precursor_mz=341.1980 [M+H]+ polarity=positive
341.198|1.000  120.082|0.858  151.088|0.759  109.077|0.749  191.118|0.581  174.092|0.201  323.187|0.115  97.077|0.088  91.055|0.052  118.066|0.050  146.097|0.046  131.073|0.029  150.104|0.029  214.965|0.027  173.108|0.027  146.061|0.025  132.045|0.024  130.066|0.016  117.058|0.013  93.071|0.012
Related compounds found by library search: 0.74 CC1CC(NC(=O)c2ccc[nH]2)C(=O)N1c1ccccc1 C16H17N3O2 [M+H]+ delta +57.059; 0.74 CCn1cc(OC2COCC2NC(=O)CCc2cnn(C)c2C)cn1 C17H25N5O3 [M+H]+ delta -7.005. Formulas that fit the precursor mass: C19H24N4O2 (+2.3 ppm), C17H29N2O3P (-2.5 ppm), C11H29ClN8S (-5.1 ppm), C15H30ClFN2O3 (-6.4 ppm), C17H23F3N4 (+9.5 ppm); 37 CHNOPSFCl formulas within 10 ppm. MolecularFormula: C19H24N4O2. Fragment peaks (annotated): 191.118 C11H15N2O+, 174.092 C11H12NO+, 151.088 C8H11N2O+, 120.082 C8H10N+, 109.077 C6H9N2+. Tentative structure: Cc1ccc(N2CCC(NC(=O)CCc3cnn(C)c3C)C2=O)cc1. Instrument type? Bruker timsTOF Pro 2. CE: stepped 20/40/60 eV. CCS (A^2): 173.6.
